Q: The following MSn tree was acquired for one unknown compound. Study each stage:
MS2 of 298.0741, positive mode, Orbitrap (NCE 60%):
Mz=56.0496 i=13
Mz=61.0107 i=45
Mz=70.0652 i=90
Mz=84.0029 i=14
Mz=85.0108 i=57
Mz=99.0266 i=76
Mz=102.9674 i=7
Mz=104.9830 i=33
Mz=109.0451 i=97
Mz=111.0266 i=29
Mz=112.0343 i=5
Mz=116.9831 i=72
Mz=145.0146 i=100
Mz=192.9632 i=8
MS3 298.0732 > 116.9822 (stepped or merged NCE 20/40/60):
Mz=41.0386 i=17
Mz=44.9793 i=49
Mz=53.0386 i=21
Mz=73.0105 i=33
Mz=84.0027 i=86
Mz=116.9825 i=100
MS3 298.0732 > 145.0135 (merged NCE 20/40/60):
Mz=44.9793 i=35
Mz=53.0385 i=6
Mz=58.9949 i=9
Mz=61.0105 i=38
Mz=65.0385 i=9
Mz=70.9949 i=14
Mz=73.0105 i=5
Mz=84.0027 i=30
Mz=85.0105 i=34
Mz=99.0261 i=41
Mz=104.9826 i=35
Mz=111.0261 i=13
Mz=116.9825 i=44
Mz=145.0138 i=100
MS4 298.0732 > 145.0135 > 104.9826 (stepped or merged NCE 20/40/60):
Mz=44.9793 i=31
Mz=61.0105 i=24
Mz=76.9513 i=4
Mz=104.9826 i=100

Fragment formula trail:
C14H17FNOS2+ -(C10H12FNO)-> C4H5S2+
C14H17FNOS2+ -(C8H8FNO)-> C6H9S2+ -(C3H4)-> C3H5S2+
Which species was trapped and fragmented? [M+H-H2O]+
What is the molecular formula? C14H18FNO2S2
Best-matching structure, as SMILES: S1CCSCC(O)(CNC(=O)Cc2ccc(F)cc2)C1
